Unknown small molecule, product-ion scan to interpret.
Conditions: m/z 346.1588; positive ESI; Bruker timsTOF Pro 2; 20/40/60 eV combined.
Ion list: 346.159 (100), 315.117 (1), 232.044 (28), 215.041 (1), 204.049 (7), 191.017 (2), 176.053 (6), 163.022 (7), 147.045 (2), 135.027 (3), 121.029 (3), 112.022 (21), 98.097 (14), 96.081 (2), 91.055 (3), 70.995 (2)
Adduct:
[M+H]+
Best-fit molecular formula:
C18H23N3O2S
Resolved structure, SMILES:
Cc1nc(COc2cccc(C(=O)NC3CCN(C)CC3)c2)cs1
